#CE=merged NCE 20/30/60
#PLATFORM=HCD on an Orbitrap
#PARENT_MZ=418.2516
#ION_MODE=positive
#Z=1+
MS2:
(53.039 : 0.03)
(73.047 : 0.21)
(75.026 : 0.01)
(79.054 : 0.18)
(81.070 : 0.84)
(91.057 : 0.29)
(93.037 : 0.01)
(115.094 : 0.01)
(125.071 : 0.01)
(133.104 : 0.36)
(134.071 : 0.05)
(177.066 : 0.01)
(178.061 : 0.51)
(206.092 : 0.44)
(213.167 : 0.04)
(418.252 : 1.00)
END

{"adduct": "[M+H]+", "formula": "C22H35N3O3Si", "precursor_ion": "C22H36N3O3Si+", "fragments": "206.092 C10H12N3O2+; 178.061 C8H8N3O2+; 133.104 C6H17OSi+; 81.070 C6H9+; 73.047 C3H9Si+", "smiles": "CCOC(=O)c1ccc2c(c1)nc(N)n2C1CCC(O[Si](C)(C)C(C)(C)C)CC1"}
